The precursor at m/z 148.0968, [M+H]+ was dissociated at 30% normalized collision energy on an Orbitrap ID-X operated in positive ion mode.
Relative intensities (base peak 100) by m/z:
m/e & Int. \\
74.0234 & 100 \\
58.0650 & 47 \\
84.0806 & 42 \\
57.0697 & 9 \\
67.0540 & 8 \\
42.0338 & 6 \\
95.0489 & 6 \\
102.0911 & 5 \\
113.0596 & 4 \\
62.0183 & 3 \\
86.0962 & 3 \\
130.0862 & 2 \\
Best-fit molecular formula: C6H13NO3. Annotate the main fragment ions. 84.0806 C5H10N+; 74.0234 C2H4NO2+; 58.0650 C3H8N+. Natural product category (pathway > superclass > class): Amino acids and Peptides / Small peptides. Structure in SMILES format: CC(O)C(C)C(N)C(=O)O. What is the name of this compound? Hydroxyisoleucine.
